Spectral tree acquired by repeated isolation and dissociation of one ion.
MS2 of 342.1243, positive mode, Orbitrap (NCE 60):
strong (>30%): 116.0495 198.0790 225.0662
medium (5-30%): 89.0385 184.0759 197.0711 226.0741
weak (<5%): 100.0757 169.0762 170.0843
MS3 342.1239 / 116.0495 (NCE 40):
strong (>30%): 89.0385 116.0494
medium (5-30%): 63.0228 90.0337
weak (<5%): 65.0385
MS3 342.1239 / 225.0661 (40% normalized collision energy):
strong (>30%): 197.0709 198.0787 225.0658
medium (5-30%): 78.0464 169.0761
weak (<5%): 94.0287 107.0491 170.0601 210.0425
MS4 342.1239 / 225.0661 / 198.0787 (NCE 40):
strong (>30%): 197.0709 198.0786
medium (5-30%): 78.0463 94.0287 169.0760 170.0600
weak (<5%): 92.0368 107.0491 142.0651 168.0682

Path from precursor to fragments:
C21H16N3O2+, minus C13H10N2O2 gives C8H6N+
C21H16N3O2+, minus C8H7N gives C13H9N2O2+
- In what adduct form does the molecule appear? [M+H]+
- Which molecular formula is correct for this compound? C21H15N3O2
- Propose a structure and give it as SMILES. Cc1ccc2c(c1)N(Cc1ccc(C#N)cc1)C(=O)c1cccnc1O2
